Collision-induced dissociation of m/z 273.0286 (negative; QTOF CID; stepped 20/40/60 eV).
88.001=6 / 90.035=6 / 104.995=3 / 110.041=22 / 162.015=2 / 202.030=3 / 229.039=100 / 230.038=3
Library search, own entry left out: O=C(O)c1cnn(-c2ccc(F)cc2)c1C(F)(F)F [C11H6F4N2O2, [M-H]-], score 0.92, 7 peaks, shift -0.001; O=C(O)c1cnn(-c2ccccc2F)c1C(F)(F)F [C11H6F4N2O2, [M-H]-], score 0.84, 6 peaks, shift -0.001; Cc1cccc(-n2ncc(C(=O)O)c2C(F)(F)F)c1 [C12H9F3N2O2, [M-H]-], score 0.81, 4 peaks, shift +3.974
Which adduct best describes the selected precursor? [M-H]-
What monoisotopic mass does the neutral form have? 274.0365
Which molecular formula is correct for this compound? C11H6F4N2O2
Can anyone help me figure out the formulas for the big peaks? 229.039 C10H5F4N2-
Substructures: carboxylic acid, benzene ring, pyrazole, trifluoromethyl, aryl fluoride
Enter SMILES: Fc1cccc(-n2ncc(C(=O)O)c2C(F)(F)F)c1
